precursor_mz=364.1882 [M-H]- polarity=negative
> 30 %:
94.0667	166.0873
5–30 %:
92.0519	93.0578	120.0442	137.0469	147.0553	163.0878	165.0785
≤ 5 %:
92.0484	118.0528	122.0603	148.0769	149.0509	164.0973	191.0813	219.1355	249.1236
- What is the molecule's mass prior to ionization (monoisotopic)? 365.1951
- Neutral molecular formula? C18H27N3O5
- Major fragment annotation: 166.0873 C9H12NO2-; 163.0878 C9H11N2O-; 120.0442 C7H6NO-; 94.0667 C6H8N-; 92.0519 C6H6N-
- Best-matching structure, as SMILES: CCOC(=O)c1c(C)[nH]c(C(=O)N2CCCN(C(=O)OCC)CC2)c1C
- Instrument: Bruker timsTOF Pro 2
- Which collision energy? 60 eV
- CCS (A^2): 194.3
